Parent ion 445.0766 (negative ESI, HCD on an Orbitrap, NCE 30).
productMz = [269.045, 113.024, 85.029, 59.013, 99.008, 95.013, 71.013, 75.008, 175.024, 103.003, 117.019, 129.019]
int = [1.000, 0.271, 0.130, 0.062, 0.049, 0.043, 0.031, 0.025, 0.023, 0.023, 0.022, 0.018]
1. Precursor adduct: [M-H]-
2. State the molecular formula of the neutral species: C21H18O11
3. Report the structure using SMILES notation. O=C(O)C1OC(Oc2cc(O)c3c(=O)cc(-c4ccc(O)cc4)oc3c2)C(O)C(O)C1O
4. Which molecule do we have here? apigenin-7-O-glucuronide
5. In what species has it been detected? Tanacetum parthenium, Scutellaria baicalensis, Scutellaria albida, among others
